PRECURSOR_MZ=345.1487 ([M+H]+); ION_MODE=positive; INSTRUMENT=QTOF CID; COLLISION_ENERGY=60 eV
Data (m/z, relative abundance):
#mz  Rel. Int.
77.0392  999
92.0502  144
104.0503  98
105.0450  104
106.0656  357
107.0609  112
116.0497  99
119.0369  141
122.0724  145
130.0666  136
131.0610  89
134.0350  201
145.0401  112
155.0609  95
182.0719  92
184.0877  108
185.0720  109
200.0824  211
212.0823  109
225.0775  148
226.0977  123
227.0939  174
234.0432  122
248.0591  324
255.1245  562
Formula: C18H21ClN4O
Name: 4-chloro-5-[4-(2-methylprop-2-en-1-yl)piperazin-1-yl]-2-phenyl-2,3-dihydropyridazin-3-one
Smiles: C=C(C)CN1CCN(c2cnn(-c3ccccc3)c(=O)c2Cl)CC1
